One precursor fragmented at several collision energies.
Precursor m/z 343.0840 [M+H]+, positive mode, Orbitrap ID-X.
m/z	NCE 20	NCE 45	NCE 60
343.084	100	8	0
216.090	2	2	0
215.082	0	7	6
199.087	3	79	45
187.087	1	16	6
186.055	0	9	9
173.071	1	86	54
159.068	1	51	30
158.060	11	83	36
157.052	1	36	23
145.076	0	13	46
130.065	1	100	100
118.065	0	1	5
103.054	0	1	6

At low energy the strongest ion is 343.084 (C18H16ClN2O3+), but at high energy 130.065 (C9H8N+) outgrows it.
fragments: 199.087 C12H11N2O+; 187.087 C11H11N2O+; 173.071 C10H9N2O+; 158.060 C10H8NO+; 145.076 C9H9N2+; 130.065 C9H8N+
formula: C18H15ClN2O3
smiles: c1(OCC(=O)NCc2cccnc2-c2ccco2)ccc(Cl)cc1
